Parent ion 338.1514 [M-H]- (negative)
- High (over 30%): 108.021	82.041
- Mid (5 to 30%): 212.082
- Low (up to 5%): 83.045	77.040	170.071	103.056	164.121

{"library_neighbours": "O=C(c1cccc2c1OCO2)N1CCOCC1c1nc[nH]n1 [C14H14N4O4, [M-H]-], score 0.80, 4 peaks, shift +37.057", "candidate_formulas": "C19H21N3O3 (+1.1 ppm), C12H18FN9O2 (+5.7 ppm), C15H17N9O (+9.1 ppm); 45 CHNOPSFCl formulas within 10 ppm", "formula": "C19H21N3O3", "rdbe": "11", "smiles": "O=C1OC(C(=O)Nc2ccnn2C2CCCCC2)Cc2ccccc21", "name": "N-(1-cyclohexyl-1H-pyrazol-5-yl)-1-oxo-3,4-dihydro-1H-2-benzopyran-3-carboxamide", "instrument": "Bruker timsTOF Pro 2", "collision_energy": "60 eV", "ccs": "178.4"}
